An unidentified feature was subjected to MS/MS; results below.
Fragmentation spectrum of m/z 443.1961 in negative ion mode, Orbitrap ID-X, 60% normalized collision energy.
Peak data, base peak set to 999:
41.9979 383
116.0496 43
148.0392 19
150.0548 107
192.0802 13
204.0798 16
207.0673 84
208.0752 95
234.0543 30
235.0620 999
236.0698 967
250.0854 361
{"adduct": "[M-H]-", "formula": "C27H28N2O4", "smiles": "CCOc1ccc(C(CNC(=O)c2cccc(OC)c2)c2c[nH]c3ccccc23)cc1OC"}
